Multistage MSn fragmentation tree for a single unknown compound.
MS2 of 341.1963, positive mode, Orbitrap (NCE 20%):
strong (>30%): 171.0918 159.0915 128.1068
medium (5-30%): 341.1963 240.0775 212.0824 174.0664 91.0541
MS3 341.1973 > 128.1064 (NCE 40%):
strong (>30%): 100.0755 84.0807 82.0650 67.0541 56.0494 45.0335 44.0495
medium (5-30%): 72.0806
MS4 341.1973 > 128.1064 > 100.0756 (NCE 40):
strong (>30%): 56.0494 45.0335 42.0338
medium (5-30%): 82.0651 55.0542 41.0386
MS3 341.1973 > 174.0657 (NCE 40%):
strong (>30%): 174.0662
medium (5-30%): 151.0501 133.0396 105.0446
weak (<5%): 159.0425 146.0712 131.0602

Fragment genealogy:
C19H25N4O2+ -(C12H11N3O)-> C7H14NO+ -(C2H4)-> C5H10NO+
C19H25N4O2+ -(C10H17NO)-> C9H8N3O+
ADDUCT	[M+H]+
FORMULA	C19H24N4O2
SMILES	O=C(NCc1cnn(Cc2ccccc2)c1)N1CCOCC2(CC2)C1
